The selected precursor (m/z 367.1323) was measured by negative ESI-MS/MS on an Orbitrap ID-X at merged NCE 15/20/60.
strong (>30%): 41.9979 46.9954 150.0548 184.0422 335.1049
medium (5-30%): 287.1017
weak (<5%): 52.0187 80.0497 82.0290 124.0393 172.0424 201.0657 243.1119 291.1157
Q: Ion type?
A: [M-H]-
Q: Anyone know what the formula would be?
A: C17H24N2O5S
Q: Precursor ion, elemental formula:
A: C17H23N2O5S-
Q: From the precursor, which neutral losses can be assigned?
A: CH4O (methanol) to 335.1049
Q: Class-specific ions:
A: 41.9979 = cyanate
Q: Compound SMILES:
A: COC(=O)C(CCSC)NC(=O)CCNC(=O)c1cccc(OC)c1
